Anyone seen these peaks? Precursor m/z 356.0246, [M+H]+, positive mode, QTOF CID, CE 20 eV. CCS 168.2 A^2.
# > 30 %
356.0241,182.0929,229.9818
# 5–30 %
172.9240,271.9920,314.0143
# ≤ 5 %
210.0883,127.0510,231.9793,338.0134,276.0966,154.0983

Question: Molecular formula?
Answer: C13H14BrN3O4
Question: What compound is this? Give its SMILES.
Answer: Cc1nnc(C2CN(C(=O)c3ccc(Br)o3)CC(C)O2)o1
